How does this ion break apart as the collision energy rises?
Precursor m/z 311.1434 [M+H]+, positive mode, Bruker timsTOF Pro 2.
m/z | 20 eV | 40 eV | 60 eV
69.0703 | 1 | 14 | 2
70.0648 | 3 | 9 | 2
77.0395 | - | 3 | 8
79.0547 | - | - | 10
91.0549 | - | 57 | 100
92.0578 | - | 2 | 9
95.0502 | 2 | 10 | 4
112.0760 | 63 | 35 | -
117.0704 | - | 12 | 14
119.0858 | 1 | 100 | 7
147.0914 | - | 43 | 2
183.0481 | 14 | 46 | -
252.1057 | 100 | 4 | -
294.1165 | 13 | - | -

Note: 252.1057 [C13H18NO2S+] is the top peak at low CE, replaced by 91.0549 [C7H7+] once the energy is high.
{"fragments": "294.1165 C15H20NO3S+; 252.1057 C13H18NO2S+; 183.0481 C9H11O2S+; 119.0858 C9H11+; 117.0704 C9H9+; 112.0760 C6H10NO+; 91.0549 C7H7+; 69.0703 C5H9+", "formula": "C15H22N2O3S", "smiles": "CC(C)c1ccc(S(=O)(=O)NC2(CC(N)=O)CCC2)cc1"}
